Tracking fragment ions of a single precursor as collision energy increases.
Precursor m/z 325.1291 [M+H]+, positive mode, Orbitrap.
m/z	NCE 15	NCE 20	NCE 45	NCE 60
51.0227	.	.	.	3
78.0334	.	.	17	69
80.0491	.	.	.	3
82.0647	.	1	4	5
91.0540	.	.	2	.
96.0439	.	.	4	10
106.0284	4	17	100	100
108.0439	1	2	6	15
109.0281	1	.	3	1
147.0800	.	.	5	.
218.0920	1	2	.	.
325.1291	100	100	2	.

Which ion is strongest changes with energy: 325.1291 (C17H17N4O3+) at the low end, 106.0284 (C6H4NO+) at the high end.
{"fragments": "108.0439 C6H6NO+, 106.0284 C6H4NO+, 78.0334 C5H4N+", "formula": "C17H16N4O3", "smiles": "O=C(c1cccnc1)N1CCC(c2nnc(-c3ccco3)o2)CC1"}
